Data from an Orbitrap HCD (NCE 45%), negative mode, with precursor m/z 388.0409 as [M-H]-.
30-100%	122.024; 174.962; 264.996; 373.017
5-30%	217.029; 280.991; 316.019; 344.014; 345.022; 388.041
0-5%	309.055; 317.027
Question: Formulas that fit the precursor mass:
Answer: C9H20Cl2F2N3O5P (-1.0 ppm), C19H16ClNO4S (-1.7 ppm), C12H13ClFN7O3S (+2.2 ppm); 100 CHNOPSFCl formulas within 5 ppm
Question: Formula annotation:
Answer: C19H16ClNO4S
Question: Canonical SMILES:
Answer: COc1ccc(Oc2ccc(NS(=O)(=O)c3ccc(Cl)cc3)cc2)cc1
